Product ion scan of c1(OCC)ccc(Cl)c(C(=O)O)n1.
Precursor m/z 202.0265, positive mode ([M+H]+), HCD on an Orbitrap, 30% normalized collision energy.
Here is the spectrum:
strong, > 30 %: m/z 127.989
medium, 5–30 %: m/z 146.000,156.021,173.995,202.026
weak, ≤ 5 %: m/z 72.984,82.028,90.010,99.994,138.055,166.005,184.015
